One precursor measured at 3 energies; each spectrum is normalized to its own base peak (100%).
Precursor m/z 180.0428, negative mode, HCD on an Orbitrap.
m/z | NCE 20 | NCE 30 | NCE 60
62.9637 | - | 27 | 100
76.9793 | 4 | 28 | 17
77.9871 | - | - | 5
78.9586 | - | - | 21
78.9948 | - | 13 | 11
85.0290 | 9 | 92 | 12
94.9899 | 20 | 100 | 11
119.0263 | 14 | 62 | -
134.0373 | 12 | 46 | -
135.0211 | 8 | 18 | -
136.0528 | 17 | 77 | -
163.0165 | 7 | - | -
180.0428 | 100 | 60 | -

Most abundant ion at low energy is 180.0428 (C5H11NO4P-); at high energy it is 62.9637 (O2P-).
Adduct	[M-H]-
Fragments	136.0528 C4H11NO2P-; 135.0211 C4H8O3P-; 134.0373 C4H9NO2P-; 119.0263 C4H8O2P-; 85.0290 C4H5O2-; 78.9948 CH4O2P-; 78.9586 O3P-; 76.9793 CH2O2P-
Formula	C5H12NO4P
Class	Organic acids and derivatives > Carboxylic acids and derivatives > Amino acids, peptides, and analogues
Np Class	Amino acids and Peptides > Small peptides
Name	Phosphinothricin
Smiles	CP(=O)(O)CCC(N)C(=O)O
Main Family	Streptomycetaceae
